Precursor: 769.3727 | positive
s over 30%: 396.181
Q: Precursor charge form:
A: [2M+Na]+
Q: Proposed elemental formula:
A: C19H24FN5O2
Q: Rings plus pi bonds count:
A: 10
Q: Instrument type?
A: Bruker timsTOF Pro 2
Q: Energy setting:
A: 40 eV
Q: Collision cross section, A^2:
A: 276.8
